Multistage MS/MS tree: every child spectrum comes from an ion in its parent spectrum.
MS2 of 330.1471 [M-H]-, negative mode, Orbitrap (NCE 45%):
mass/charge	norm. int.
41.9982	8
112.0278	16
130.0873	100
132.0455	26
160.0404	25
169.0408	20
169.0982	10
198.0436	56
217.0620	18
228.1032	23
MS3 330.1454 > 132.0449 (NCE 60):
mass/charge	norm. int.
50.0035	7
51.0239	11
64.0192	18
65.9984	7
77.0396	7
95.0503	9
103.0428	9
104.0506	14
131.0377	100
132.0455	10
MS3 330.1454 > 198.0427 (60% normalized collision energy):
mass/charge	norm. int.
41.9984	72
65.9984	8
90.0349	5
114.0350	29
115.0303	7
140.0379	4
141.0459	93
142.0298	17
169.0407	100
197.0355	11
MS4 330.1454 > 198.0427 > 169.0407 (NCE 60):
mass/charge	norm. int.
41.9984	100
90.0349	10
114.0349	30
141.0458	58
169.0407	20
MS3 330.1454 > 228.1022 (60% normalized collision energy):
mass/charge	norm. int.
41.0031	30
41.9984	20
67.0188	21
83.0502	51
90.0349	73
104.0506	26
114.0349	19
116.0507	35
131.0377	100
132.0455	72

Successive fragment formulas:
C17H20N3O4- -(C9H14N2O3)-> C8H6NO-
C17H20N3O4- -(C6H14NO2)-> C11H6N2O2- -(CHO)-> C10H5N2O-
{"formula": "C17H21N3O4", "smiles": "CNC(=O)C(CC(C)C)NC(=O)c1ccc(-c2ccco2)[nH]c1=O"}
